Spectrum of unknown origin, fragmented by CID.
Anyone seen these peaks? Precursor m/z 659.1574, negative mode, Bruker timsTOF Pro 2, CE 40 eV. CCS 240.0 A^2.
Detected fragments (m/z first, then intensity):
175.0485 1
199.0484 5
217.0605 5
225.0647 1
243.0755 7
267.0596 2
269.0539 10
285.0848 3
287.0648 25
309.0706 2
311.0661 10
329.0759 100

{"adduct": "[2M-H]-", "formula": "C14H13F3N2O4", "smiles": "CC(=O)Nc1ccc(C(F)(F)F)cc1NC(=O)C1CC1C(=O)O"}
